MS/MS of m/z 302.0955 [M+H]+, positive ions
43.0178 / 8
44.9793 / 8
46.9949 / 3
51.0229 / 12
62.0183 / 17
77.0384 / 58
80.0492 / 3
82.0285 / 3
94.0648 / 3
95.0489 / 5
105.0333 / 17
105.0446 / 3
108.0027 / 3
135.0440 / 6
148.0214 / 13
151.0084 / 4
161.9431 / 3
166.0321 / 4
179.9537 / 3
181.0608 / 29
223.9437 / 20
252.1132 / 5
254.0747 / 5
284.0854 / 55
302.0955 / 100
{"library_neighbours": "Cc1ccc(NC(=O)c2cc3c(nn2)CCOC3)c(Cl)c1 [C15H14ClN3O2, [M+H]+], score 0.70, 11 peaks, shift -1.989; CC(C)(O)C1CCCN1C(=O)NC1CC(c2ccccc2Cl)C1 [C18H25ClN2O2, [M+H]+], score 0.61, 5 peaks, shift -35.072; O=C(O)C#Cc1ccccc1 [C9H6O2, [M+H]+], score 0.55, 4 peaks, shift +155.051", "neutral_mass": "301.0885", "candidate_formulas": "C15H15N3O2S (-0.9 ppm), C9H14F3N3O5 (-1.1 ppm), C17H16ClNO2 (+4.2 ppm); 23 CHNOPSFCl formulas within 5 ppm", "formula": "C15H15N3O2S", "fragments": "284.0854 C15H14N3OS+; 148.0214 C8H6NS+; 105.0333 C7H5O+; 77.0384 C6H5+; 43.0178 C2H3O+", "diagnostic_ions": "77.0384 = phenyl", "groups": "amide, thioether, benzene ring", "smiles": "CSc1ccccc1NC(=O)c1cc2c(nn1)CCOC2", "name": "N-[2-(methylsulfanyl)phenyl]-5H,7H,8H-pyrano[4,3-c]pyridazine-3-carboxamide", "instrument": "Orbitrap ID-X, MSn scans merged into one pseudo-MS2", "collision_energy": "NCE 20/30/40/45/60 merged"}
